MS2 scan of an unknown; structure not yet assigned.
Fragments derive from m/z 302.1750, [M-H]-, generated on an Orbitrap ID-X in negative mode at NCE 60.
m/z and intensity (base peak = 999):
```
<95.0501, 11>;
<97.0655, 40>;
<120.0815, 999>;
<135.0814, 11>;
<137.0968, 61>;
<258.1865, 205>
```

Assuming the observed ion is [M-H]-, M is 302.1750 + 1.0073 = 303.1823 Da.
Candidates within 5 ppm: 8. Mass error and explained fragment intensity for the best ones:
C12H26N5O2P -0.4 ppm, 85%
C13H26ClN5O -1.0 ppm, 85%
C18H25NO3 -3.8 ppm, 100%
Record: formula C18H25NO3; mass accuracy -3.8 ppm; RDBE 7; chosen by fragment support.
Assign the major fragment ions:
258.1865 C17H24NO-, loss of carbon dioxide (CO2)
137.0968 C9H13O-, loss of C9H11NO2
120.0815 C8H10N-, loss of C10H14O3
97.0655 C6H9O-, loss of C12H15NO2
Pieces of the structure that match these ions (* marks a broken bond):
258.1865 *C1(C)CCC(C(=O)Nc2ccc(C)c(C)c2)C1(C)C
120.0815 *Nc1ccc(C)c(C)c1
Confirmed: Cc1ccc(NC(=O)C2CCC(C)(C(=O)O)C2(C)C)cc1C (C18H25NO3).
